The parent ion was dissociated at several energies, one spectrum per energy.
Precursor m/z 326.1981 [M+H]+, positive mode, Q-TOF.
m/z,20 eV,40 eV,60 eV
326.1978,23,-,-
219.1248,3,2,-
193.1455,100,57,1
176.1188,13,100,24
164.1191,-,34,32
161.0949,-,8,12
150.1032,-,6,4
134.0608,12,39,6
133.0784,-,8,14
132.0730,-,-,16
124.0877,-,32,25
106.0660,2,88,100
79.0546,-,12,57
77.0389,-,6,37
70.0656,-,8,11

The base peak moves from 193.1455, C10H17N4+, at the lowest energy to 106.0660, C7H8N+, at the highest.
{"formula": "C18H23N5O", "smiles": "CN(C)c1ccc(C2CCCN2C(=O)c2cc[nH]c2C2CC2)nn1", "name": "6-[1-(2-cyclopropyl-1H-pyrrole-3-carbonyl)pyrrolidin-2-yl]-N,N-dimethylpyridazin-3-amine"}
